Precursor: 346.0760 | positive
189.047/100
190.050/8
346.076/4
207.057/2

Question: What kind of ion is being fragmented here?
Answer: [M+H]+
Question: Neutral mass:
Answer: 345.0680
Question: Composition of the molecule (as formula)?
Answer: C17H13ClFN3O2
Question: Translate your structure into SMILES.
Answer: c1cc(OC)cc(NC(=O)c2ccn(-c3cccc(F)c3)n2)c1Cl
Question: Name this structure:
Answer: N-(2-chloro-5-methoxyphenyl)-1-(3-fluorophenyl)-1H-pyrazole-3-carboxamide
Question: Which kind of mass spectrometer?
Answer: Bruker timsTOF Pro 2
Question: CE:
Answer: 20 eV
Question: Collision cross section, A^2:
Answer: 261.7
